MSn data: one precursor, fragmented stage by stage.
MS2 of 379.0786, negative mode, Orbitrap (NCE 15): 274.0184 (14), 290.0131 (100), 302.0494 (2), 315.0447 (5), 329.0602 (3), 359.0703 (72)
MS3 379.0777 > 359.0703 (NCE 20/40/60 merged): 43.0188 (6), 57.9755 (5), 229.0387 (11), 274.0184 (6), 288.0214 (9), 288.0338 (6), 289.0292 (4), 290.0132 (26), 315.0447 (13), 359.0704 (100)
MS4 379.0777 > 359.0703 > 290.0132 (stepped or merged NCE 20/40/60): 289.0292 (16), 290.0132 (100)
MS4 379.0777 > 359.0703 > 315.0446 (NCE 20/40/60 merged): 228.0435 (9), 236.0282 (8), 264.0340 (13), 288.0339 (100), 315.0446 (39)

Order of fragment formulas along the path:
C18H12FN6OS- -(FH)-> C18H11N6OS- -(C2H4O)-> C16H7N6S-
Ion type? [M-H]-. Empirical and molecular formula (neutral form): C18H13FN6OS. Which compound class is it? Aminothiophenes. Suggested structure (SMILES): C1CN(c2sc(-c3ncn[nH]3)c(-c3ccc(C#N)cc3F)c2C#N)CCO1.
